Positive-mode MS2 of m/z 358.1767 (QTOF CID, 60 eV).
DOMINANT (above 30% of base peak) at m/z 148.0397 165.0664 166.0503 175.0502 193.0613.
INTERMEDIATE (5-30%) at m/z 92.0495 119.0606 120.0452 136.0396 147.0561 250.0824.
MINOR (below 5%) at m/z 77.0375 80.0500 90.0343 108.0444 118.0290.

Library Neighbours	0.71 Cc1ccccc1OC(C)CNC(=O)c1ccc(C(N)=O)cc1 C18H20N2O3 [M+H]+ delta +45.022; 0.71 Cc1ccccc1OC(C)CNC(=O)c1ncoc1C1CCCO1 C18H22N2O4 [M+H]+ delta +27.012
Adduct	[M+H]+
Candidate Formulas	C19H23N3O4 (+1.6 ppm), C14H32ClN3OS2 (+5.3 ppm), C16H33Cl2NOS (+9.6 ppm); 55 CHNOPSFCl formulas within 10 ppm
Formula	C19H23N3O4
Smiles	C1(C)CC=CCC1COC(=O)c1cnc2c(c1C)c(=O)n(C)c(=O)n2C
